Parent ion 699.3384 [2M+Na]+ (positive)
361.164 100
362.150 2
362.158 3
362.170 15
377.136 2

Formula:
C19H22N4O2
Degrees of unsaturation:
11
Instrument:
Bruker timsTOF Pro 2
Collision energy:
20 eV
CCS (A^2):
267.7
